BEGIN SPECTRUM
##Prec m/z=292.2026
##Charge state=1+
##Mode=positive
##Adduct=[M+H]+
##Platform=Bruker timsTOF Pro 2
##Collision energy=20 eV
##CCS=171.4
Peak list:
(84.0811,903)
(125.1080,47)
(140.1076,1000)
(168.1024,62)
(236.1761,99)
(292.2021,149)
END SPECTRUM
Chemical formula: C16H25N3O2
Elemental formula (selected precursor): C16H26N3O2+
Structure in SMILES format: CCC(=O)N1CCCCC1c1nc(C2CCCCC2)no1
Title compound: 1-[2-(3-cyclohexyl-1,2,4-oxadiazol-5-yl)piperidin-1-yl]propan-1-one
